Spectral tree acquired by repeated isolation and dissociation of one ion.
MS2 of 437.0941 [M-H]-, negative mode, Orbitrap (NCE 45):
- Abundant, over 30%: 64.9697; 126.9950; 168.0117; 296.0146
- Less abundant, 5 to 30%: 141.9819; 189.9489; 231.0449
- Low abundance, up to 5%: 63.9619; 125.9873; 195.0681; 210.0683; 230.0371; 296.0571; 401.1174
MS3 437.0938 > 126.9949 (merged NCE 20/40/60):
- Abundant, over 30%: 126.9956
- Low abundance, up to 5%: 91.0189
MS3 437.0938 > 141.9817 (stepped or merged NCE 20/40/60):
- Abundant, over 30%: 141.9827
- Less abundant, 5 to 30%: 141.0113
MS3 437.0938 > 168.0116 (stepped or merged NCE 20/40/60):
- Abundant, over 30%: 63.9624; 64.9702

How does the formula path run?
C20H22ClN2O5S- -(C14H18N2O4S)-> C6H4ClO-
C20H22ClN2O5S- -(C13H16ClNO3)-> C7H6NO2S-
What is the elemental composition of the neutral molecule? C20H23ClN2O5S
SMILES: O=C(COc1ccc(S(=O)(=O)NCc2ccccc2)cc1Cl)NCC1CCCO1
